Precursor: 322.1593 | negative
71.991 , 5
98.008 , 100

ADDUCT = [M-H]-
NEUTRAL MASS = 323.1667
FORMULA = C16H25N3O2S
GROUPS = amide, tertiary amine, piperidine
SMILES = Cc1nscc1C(=O)NCC1(N2CCCCC2)CCOCC1
INSTRUMENT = Bruker timsTOF Pro 2
COLLISION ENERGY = 40 eV
CCS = 178.9
